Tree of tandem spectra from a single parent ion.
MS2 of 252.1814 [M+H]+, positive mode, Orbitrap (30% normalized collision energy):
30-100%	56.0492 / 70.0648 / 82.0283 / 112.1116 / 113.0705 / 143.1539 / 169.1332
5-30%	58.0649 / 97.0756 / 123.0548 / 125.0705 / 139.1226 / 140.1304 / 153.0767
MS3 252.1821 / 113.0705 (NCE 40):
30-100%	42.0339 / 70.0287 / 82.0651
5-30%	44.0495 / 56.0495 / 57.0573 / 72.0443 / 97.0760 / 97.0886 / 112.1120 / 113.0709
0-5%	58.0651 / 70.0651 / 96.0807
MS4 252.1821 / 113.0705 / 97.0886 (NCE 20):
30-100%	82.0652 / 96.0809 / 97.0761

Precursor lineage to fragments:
C12H22N5O+, minus C7H13N3 gives C5H9N2O+
Composition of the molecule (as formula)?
C12H21N5O
Enter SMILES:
CC(C)C1CN(C)CCN1C(=O)c1cnnn1C
